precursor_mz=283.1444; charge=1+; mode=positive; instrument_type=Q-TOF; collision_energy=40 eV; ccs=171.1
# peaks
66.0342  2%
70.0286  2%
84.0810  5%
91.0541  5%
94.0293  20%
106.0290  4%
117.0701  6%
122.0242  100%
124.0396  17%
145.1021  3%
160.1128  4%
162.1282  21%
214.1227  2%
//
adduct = [M+H]+
formula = C17H18N2O2
smiles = O=C(c1ccc(O)nc1)N1CCC(c2ccccc2)CC1
